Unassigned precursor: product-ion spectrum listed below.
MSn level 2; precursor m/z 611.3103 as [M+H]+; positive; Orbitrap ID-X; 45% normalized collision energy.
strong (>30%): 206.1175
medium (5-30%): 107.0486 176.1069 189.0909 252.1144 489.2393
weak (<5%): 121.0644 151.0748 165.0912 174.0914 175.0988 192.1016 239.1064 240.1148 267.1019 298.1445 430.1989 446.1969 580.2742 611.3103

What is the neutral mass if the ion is [M+H]+? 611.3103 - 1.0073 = 610.3030 Da.
Formula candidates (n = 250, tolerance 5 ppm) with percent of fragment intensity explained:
C29H45F2N6O2PS 0.0 ppm, 95%
C30H51Cl2F2N2O2P -0.5 ppm, 95%
C37H42N2O6 -2.1 ppm, 98%
Tied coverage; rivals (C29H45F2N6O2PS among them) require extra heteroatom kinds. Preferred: C37H42N2O6, -2.1 ppm, RDBE 18.
Fragment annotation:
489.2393 C29H33N2O5+, loss of C8H10O
446.1969 C27H28NO5+, loss of C10H15NO
252.1144 C17H16O2+, loss of C20H27N2O4
206.1175 C12H16NO2+, loss of C25H27NO4
189.0909 C12H13O2+, loss of C25H30N2O4
176.1069 C11H14NO+, loss of C26H29NO5
107.0486 C7H7O+, loss of C30H36N2O5; hydroxybenzyl
Substructure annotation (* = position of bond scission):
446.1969 *Cc1cc(OC)c(Oc2cc(CC3c4cc(OC)c(OC)cc4CCN3C)ccc2O)cc1*
206.1175 *C1c2cc(OC)c(OC)cc2CCN1C
107.0486 *Cc1ccc(O)cc1
How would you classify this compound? Organoheterocyclic compounds > Isoquinolines and derivatives > Benzylisoquinolines
Taken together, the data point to Liensinine (C37H42N2O6; COc1cc2c(cc1OC)C(Cc1ccc(O)c(Oc3cc4c(cc3OC)CCN(C)C4Cc3ccc(O)cc3)c1)N(C)CC2).
